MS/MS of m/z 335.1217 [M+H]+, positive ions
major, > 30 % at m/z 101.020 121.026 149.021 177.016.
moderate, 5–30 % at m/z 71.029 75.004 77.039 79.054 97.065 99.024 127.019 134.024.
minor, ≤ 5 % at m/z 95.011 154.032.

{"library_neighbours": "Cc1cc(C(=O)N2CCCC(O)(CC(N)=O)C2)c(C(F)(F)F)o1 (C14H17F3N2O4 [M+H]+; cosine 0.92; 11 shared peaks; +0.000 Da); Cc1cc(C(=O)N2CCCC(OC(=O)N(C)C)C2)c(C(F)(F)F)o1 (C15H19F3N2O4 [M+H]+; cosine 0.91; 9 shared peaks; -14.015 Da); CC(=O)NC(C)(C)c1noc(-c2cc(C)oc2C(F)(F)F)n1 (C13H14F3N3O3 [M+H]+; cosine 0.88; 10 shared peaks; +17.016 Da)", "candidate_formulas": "C16H21ClF2O3 (-0.9 ppm), C14H17F3N2O4 (+1.1 ppm), C18H20FO3P (+3.0 ppm); 76 CHNOPSFCl formulas within 10 ppm", "formula": "C14H17F3N2O4", "groups": "amide; furan; trifluoromethyl", "smiles": "Cc1cc(C(=O)NCC2(C(N)=O)CCOCC2)c(C(F)(F)F)o1", "name": "4-({[5-methyl-2-(trifluoromethyl)furan-3-yl]formamido}methyl)oxane-4-carboxamide", "instrument": "Bruker timsTOF Pro 2", "collision_energy": "60 eV", "ccs": "169.8"}
